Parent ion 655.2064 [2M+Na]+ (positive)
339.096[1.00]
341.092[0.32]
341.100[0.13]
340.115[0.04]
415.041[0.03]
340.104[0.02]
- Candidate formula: C16H17ClN4O
- Elemental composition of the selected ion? C32H34Cl2N8NaO2+
- MS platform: Bruker timsTOF Pro 2
- Which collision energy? 40 eV
